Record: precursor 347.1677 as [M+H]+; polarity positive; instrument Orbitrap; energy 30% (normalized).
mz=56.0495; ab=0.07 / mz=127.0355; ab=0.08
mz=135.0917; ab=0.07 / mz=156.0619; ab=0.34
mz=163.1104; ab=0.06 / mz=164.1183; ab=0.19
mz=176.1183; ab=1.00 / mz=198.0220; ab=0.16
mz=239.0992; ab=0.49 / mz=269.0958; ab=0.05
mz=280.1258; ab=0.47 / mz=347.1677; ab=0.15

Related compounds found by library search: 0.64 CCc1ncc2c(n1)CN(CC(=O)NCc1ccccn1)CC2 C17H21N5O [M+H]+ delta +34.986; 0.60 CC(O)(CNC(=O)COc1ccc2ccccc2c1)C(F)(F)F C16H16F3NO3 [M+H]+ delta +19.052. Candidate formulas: C18H20F2N4O (-0.3 ppm), C17H24F2O5 (+3.6 ppm), C13H23FN6O2S (+4.9 ppm); 30 CHNOPSFCl formulas within 5 ppm. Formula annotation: C18H20F2N4O. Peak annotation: 239.0992 C12H13F2N2O+; 176.1183 C10H14N3+; 164.1183 C9H14N3+; 163.1104 C9H13N3+; 156.0619 C8H8F2N+; 135.0917 C8H11N2+; 127.0355 C7H5F2+; 56.0495 C3H6N+. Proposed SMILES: O=C(CN1CCn2nc(C3CC3)cc2C1)NCc1cc(F)cc(F)c1.
